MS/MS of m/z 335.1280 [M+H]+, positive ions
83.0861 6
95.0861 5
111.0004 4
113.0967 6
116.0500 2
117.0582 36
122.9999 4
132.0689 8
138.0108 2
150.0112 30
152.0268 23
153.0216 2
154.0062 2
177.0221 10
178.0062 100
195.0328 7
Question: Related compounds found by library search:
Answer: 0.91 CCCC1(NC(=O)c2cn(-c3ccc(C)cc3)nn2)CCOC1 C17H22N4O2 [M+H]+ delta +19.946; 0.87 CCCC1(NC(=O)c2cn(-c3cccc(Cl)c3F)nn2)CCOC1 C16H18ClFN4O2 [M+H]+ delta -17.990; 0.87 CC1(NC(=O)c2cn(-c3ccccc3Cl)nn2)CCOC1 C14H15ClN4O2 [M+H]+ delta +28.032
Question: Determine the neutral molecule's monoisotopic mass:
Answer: 334.1197
Question: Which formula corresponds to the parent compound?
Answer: C16H19ClN4O2
Question: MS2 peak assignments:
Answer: 113.0967 C7H13O+, 111.0004 C6H4Cl+, 95.0861 C7H11+, 83.0861 C6H11+
Question: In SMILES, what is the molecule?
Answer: C1CC(CCC)(NC(=O)c2cn(-c3ccccc3Cl)nn2)CO1
Question: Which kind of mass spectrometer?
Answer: Bruker timsTOF Pro 2
Question: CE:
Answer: 40 eV
Question: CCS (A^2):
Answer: 179.0
